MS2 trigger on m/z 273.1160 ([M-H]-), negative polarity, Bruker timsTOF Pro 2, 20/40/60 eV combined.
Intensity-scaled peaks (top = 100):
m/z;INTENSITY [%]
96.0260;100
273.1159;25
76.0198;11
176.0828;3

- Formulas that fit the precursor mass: C14H15FN4O (+1.0 ppm), C16H19ClN2 (-1.5 ppm), C13H20ClFN2O (-5.6 ppm), C9H15F5N4 (+5.8 ppm); 22 CHNOPSFCl formulas within 10 ppm
- Give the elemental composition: C14H15FN4O
- PRECURSOR_FORMULA: C14H14FN4O-
- Assign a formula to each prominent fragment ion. 96.0260 C5H3FN-, 76.0198 C5H2N-
- What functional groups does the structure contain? amide; pyridine; imidazole; aryl fluoride
- Inferred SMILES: O=C(NCC1CCc2nccn2C1)c1ccncc1F
